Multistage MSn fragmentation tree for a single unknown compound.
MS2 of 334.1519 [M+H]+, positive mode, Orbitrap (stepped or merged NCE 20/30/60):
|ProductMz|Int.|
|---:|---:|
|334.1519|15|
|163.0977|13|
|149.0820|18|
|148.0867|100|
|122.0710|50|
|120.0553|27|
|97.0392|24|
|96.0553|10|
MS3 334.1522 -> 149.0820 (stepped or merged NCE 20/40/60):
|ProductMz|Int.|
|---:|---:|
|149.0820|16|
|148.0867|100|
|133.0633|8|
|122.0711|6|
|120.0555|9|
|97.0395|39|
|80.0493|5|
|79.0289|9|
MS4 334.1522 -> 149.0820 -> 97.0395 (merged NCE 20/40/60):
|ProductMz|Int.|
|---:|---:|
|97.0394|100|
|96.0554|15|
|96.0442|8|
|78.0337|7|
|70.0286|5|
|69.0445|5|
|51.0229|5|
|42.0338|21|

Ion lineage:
C16H16N9+ -(C9H7N5)-> C7H9N4+
What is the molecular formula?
C16H15N9
Can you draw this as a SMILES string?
c1cnc(N2CCN(c3nn4nnnc4c4ccccc34)CC2)nc1
Compound:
2-(4-{[1,2,3,4]TETRAZOLO[5,1-A]PHTHALAZIN-6-YL}PIPERAZIN-1-YL)PYRIMIDINE
